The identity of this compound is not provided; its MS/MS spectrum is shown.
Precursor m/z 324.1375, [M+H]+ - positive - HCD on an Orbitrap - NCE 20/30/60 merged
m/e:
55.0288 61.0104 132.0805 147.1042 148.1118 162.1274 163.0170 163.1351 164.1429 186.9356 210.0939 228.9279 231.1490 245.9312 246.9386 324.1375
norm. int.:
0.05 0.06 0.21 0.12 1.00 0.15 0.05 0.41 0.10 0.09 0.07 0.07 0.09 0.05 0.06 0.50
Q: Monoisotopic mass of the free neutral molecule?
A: 323.1304
Q: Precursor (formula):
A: C15H22N3O3S+
Q: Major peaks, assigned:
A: 164.1429 C11H18N+, 163.1351 C11H17N+, 162.1274 C11H16N+, 148.1118 C10H14N+, 147.1042 C10H13N+
Q: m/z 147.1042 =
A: C10H13N+
Q: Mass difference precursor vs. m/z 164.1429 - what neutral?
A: C4H4N2O3S
Q: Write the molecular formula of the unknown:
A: C15H21N3O3S
Q: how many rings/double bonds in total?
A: 7
Q: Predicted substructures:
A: aniline nitrogen; sulfonamide; benzene ring
Q: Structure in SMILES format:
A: Cc1onc(N)c1S(=O)(=O)N(C)c1ccc(C(C)(C)C)cc1
